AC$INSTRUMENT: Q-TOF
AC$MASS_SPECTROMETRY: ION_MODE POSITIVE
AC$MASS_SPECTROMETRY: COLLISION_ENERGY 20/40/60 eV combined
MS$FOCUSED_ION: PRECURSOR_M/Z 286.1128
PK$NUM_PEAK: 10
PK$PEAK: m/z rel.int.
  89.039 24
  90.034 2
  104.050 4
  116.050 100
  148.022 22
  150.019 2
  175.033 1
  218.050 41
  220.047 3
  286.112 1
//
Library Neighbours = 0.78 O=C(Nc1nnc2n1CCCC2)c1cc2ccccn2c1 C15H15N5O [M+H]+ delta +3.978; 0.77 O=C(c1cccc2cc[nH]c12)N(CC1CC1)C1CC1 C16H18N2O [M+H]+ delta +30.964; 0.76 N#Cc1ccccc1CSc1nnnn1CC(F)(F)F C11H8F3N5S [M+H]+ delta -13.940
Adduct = [M+H]+
Neutral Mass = 285.1048
Formula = C14H15N5S
Fragments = 218.050 C9H8N5S+; 148.022 C8H6NS+; 116.050 C8H6N+; 104.050 C7H6N+; 89.039 C7H5+
Smiles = N#Cc1ccc(CSc2nnnn2C2CCCC2)cc1
